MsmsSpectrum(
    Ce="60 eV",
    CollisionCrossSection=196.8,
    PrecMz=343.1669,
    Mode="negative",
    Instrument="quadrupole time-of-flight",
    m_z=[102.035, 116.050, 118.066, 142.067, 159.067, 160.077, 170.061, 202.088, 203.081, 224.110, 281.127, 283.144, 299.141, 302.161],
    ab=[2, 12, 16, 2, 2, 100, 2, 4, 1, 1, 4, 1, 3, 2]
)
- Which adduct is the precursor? [M-H]-
- Chemical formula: C19H24N2O4
- SMILES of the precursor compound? O=C1CCCc2cc(C(=O)NC3CCOC34CCOCC4)ccc2N1
- Annotated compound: N-{1,8-dioxaspiro[4.5]decan-4-yl}-2-oxo-2,3,4,5-tetrahydro-1H-1-benzazepine-7-carboxamide
